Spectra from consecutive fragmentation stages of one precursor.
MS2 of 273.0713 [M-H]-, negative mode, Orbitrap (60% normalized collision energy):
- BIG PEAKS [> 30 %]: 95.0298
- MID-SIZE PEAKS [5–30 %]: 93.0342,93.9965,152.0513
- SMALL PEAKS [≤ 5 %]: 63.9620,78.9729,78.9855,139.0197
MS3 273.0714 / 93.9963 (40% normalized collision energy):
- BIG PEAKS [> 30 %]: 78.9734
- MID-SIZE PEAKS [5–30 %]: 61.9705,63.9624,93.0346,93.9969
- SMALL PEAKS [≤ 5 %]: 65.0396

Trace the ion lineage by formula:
C11H14FN2O3S-, minus C10H10FNO gives CH4NO2S-
1. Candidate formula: C11H15FN2O3S
2. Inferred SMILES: CN(CCNS(C)(=O)=O)C(=O)c1ccc(F)cc1
